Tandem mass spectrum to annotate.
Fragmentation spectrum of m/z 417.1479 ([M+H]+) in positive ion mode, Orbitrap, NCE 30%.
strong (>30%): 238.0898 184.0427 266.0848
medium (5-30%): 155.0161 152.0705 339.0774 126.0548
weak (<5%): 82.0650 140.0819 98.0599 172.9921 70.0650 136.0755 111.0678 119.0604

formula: C21H24N2O5S
smiles: Cc1ccc(S(=O)(=O)N2CCC(C(=O)Nc3ccc4c(c3)OCCO4)CC2)cc1
